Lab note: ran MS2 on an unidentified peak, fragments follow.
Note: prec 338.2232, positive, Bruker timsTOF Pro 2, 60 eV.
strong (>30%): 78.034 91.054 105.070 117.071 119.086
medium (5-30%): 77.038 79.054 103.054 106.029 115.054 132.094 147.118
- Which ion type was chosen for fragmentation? [M+H]+
- List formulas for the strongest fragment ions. 119.086 C9H11+, 117.071 C9H9+, 106.029 C6H4NO+, 105.070 C8H9+, 91.054 C7H7+, 79.054 C6H7+, 78.034 C5H4N+, 77.038 C6H5+
- What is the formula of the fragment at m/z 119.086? C9H11+
- Based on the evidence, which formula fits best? C21H27N3O
- What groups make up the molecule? amide, tertiary amine, benzene ring, pyridine, piperazine
- Which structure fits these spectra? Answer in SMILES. CC(C)c1ccc(CCN2CCN(C(=O)c3ccncc3)CC2)cc1
